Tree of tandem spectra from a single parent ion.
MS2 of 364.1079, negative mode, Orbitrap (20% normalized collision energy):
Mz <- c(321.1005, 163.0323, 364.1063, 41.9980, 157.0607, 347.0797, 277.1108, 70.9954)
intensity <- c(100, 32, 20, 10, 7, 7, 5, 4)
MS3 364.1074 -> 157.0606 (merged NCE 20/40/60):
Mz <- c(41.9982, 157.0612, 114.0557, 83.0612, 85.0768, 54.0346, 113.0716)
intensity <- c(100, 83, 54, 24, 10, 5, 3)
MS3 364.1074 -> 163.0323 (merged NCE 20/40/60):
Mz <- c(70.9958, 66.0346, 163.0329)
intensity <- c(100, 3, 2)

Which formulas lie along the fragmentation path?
C15H18N5O4S- -(C7H11N3O4)-> C8H7N2S-
ADDUCT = [M-H]-
FORMULA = C15H19N5O4S
NAME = EiM08-09953
SMILES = Cc1nc(-n2cccc2)sc1C(=O)NC(CCCNC(N)=O)C(=O)O
